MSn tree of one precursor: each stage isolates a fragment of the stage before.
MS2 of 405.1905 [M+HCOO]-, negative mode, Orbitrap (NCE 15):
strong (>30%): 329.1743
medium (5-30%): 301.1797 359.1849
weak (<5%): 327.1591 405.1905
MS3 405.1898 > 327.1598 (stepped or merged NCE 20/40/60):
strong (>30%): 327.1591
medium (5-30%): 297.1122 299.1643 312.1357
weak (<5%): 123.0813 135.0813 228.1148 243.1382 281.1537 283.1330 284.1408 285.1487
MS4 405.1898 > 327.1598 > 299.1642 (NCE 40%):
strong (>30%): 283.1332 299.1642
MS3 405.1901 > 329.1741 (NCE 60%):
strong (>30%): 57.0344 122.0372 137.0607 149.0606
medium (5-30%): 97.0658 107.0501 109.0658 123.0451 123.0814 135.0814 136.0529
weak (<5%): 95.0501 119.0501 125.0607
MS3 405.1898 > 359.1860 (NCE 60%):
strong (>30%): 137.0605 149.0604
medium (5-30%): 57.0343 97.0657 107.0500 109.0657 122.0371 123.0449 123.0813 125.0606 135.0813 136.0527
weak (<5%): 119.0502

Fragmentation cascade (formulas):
C22H29O7- -(C2H6O3)-> C20H23O4- -(CO)-> C19H23O3-
C22H29O7- -(C2H4O3)-> C20H25O4-
C22H29O7- -(CH2O2)-> C21H27O5-
Q: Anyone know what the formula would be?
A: C21H28O5
Q: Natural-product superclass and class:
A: Terpenoids > Steroids
Q: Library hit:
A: cortisone
Q: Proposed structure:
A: CC12CCC(=O)C=C1CCC1C2C(=O)CC2(C)C1CCC2(O)C(=O)CO
